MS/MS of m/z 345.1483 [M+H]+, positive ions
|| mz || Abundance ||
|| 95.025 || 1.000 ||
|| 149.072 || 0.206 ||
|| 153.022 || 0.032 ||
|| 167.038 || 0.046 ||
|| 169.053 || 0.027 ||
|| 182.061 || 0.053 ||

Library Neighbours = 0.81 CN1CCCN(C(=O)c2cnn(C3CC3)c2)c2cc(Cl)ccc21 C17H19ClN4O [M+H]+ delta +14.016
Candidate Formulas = C15H22ClFN4O2 (-1.5 ppm), C18H21ClN4O (+1.8 ppm), C11H26ClN4O4P (+8.7 ppm); 70 CHNOPSFCl formulas within 10 ppm
Formula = C18H21ClN4O
Fragments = 167.038 C8H8ClN2+; 153.022 C7H6ClN2+; 95.025 C4H3N2O+
Groups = amide, aniline nitrogen, benzene ring, pyrazole, aryl chloride
Smiles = CN1CCCN(C(=O)c2cnn(C3CCC3)c2)c2cc(Cl)ccc21
Name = 7-chloro-5-(1-cyclobutyl-1H-pyrazole-4-carbonyl)-1-methyl-2,3,4,5-tetrahydro-1H-1,5-benzodiazepine
Instrument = Bruker timsTOF Pro 2
Collision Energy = 60 eV
Ccs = 182.1
